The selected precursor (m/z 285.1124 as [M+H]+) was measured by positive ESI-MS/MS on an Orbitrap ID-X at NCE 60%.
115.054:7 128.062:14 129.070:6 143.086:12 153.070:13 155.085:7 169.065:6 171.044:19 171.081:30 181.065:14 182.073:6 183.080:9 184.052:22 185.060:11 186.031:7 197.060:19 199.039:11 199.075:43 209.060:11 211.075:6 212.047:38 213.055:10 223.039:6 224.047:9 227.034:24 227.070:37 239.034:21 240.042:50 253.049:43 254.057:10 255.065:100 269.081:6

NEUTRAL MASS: 284.1049
FORMULA: C17H16O4
SMILES: O(C)c1c2ccoc2c(C(C)(C)C=C)c2oc(=O)ccc12
NAME: Furopinnarin
MAIN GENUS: Ruta
